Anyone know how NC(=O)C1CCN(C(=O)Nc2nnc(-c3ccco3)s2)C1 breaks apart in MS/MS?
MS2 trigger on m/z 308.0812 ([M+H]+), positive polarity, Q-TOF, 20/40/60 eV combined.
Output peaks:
69.008 [6.0] (C2HN2O+)
86.061 [5.7] (C4H8NO+)
94.030 [9.7] (C5H4NO+)
98.006 [11.5]
98.062 [6.4] (C5H8NO+)
107.024 [6.4] (C5H3N2O+)
115.087 [43.1] (C5H11N2O+)
123.004 [5.4]
166.010 [4.5]
194.002 [100.0] (C7H4N3O2S+)
